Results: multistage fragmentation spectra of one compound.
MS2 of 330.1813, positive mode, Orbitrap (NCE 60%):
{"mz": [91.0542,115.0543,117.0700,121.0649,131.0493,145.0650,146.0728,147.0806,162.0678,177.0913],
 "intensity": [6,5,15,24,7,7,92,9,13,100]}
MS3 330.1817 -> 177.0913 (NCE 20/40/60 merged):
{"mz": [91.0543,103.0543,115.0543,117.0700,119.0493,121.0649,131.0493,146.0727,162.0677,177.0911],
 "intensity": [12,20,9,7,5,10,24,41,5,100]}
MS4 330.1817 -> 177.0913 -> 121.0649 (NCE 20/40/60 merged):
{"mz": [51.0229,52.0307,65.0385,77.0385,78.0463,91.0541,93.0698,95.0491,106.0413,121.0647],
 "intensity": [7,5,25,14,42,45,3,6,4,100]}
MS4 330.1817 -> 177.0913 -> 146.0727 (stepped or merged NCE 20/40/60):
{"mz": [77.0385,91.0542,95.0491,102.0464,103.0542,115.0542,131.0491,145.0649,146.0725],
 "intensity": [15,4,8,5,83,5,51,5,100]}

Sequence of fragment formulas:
C18H24N3O3+ -(C7H11N3O)-> C11H13O2+ -(C3H4O)-> C8H9O+
C18H24N3O3+ -(C7H11N3O)-> C11H13O2+ -(CH3O)-> C10H10O+
Adduct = [M+H]+
Formula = C18H23N3O3
Smiles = COc1cc2c(cc1OC)C(NC(=O)CCCn1cccn1)CC2
